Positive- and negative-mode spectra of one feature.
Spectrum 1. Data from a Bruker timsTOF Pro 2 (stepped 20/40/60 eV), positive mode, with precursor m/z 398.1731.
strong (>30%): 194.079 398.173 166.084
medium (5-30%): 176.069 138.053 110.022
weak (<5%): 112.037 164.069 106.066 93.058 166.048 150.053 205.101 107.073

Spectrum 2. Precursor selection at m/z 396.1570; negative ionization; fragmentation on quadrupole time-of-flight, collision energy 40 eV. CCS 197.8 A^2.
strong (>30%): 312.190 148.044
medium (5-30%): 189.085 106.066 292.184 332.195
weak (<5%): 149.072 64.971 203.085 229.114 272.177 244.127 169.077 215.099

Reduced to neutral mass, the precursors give 397.1658 from 398.1731 as [M+H]+; 397.1643 from 396.1570 as [M-H]-.
Which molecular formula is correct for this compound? C16H26F3N3O3S. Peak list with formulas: from the [M-H]- precursor, 203.085 C8H15N2O2S-; 189.085 C8H11F2N2O-; 148.044 C5H10NO2S-; 106.066 C7H8N-; 64.971 HO2S-. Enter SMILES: O=C(C1CCN(CC(F)(F)F)CC1)N1CC(S(=O)(=O)NC2CCCC2)C1.
